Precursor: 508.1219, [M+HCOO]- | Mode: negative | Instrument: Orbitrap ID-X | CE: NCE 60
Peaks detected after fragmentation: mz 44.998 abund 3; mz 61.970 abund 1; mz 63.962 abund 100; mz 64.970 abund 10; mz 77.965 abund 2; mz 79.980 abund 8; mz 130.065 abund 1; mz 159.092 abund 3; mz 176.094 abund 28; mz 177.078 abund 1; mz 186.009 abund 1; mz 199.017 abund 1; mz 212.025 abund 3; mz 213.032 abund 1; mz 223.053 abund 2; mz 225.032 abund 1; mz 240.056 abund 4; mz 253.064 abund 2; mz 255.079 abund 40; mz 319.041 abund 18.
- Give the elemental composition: C21H25N3O5S2
- Predicted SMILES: COc1ccc(N2CCCCS2(=O)=O)cc1S(=O)(=O)NCCc1c[nH]c2ccccc12
